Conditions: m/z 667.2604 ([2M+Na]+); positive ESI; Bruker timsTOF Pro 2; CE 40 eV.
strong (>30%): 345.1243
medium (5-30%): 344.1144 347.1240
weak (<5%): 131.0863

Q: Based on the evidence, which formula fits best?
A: C16H22N2O3S
Q: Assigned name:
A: 1-methanesulfonyl-N-(1,2,3,4-tetrahydronaphthalen-1-yl)pyrrolidine-2-carboxamide
Q: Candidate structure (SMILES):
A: CS(=O)(=O)N1CCCC1C(=O)NC1CCCc2ccccc21
